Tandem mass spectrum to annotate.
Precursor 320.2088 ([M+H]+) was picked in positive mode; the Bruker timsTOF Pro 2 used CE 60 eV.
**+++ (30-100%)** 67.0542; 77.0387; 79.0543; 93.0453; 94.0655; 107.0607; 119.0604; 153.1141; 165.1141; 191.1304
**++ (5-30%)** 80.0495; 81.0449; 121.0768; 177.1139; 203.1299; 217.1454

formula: C16H25N5O2
smiles: CCc1nnc(N2CC3COCCC3(C(=O)NC)C2)nc1CC
name: 2-(5,6-diethyl-1,2,4-triazin-3-yl)-N-methyl-octahydropyrano[3,4-c]pyrrole-7a-carboxamide
